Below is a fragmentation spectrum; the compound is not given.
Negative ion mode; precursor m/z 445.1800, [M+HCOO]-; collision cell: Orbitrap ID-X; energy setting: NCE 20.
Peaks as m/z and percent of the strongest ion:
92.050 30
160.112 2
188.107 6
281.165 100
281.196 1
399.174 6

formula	C22H28N2O3S
groups	sulfone, urea, benzene ring
smiles	CC(C)(C)c1ccc(CN(C(=O)Nc2ccccc2)C2CCS(=O)(=O)C2)cc1
